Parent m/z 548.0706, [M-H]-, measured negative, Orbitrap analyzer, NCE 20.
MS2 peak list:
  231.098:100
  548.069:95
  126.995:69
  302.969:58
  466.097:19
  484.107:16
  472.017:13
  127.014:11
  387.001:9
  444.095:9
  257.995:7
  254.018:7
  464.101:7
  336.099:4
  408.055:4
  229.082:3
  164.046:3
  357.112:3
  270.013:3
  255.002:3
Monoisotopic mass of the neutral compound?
549.0784
Formula, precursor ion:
C21H21ClF2N3O8S-
Peak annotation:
126.995 C6H4ClO-
Identify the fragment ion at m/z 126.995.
C6H4ClO-
To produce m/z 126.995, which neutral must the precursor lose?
C15H17F2N3O7S
Formula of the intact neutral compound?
C21H22ClF2N3O8S
Rings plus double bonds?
11
Substructures:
amide; methoxy; sulfonamide; carbamate; benzene ring; piperazine; aryl fluoride
Resolved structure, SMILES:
COCCOC(=O)N1CCN(S(=O)(=O)c2cc(F)c(Oc3ccc(Cl)cc3)c(F)c2)C(C(=O)NO)C1
